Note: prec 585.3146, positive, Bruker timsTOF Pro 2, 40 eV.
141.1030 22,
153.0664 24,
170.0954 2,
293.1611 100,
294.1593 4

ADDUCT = [2M+H]+
NEUTRAL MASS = 292.1535
FORMULA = C14H20N4O3
PRECURSOR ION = C28H41N8O6+
GROUPS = amide, secondary amine, pyrrolidine, pyrimidine
SMILES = CCn1cc(CNC(=O)C23CCC2CNC3)c(=O)[nH]c1=O
